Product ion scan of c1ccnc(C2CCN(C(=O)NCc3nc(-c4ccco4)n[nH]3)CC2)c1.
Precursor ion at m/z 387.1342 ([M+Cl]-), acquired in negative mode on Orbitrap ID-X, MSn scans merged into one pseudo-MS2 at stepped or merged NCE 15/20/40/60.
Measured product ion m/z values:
m/z	height
41.9983	40
59.0133	3
189.0415	100
341.1082	5
351.1573	86
